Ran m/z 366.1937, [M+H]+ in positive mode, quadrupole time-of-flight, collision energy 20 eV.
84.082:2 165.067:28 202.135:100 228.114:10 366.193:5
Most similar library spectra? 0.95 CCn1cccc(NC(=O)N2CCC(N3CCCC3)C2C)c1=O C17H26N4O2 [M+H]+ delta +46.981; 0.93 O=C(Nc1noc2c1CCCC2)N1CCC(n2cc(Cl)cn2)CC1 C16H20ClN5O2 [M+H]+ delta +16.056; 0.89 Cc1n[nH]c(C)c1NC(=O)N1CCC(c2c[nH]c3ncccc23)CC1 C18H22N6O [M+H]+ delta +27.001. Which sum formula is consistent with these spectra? C20H23N5O2. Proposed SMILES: O=C(Nc1noc2c1CCCC2)N1CCC(n2ncc3ccccc32)CC1.
